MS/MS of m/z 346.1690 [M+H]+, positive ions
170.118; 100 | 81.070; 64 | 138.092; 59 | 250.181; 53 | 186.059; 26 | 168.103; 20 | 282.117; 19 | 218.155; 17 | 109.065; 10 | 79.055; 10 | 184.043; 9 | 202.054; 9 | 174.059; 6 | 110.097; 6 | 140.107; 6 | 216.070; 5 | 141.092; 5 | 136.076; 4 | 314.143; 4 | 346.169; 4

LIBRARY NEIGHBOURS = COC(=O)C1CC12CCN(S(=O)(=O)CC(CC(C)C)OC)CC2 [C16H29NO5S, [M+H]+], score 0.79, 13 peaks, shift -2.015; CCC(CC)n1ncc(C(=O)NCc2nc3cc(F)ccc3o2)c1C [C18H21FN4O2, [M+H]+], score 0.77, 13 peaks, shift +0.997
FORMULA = C16H27NO5S
FRAGMENTS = 186.059 C8H12NO2S+, 170.118 C9H16NO2+, 168.103 C9H14NO2+, 138.092 C8H12NO+, 81.070 C6H9+
NAME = methyl 6-(2-cyclobutyl-2-methoxyethanesulfonyl)-6-azaspiro[2.5]octane-1-carboxylate
SMILES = COC(=O)C1CC12CCN(S(=O)(=O)CC(OC)C1CCC1)CC2
INSTRUMENT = Bruker timsTOF Pro 2
COLLISION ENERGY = 20 eV
CCS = 179.5
